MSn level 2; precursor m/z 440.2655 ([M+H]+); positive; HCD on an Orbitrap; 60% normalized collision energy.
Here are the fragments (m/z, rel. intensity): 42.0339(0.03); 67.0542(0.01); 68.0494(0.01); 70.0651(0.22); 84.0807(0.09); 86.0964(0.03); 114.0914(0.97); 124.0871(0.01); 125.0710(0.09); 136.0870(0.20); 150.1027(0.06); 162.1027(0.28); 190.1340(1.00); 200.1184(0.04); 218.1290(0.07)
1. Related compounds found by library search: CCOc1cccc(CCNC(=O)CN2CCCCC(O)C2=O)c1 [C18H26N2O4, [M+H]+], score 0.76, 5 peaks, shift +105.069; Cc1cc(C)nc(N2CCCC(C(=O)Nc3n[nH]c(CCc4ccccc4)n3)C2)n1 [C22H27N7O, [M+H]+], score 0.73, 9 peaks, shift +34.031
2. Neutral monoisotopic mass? 439.2583
3. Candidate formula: C24H33N5O3
4. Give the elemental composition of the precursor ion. C24H34N5O3+
5. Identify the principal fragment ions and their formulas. 218.1290 C12H16N3O+, 190.1340 C11H16N3+, 162.1027 C9H12N3+, 136.0870 C7H10N3+, 125.0710 C6H9N2O+, 114.0914 C6H12NO+, 84.0807 C5H10N+, 70.0651 C4H8N+
6. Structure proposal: Cc1cc(C)nc(N2CCCC(C(=O)Nc3ccccc3OCCN3CCOCC3)C2)n1
7. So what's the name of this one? EiM08-38574
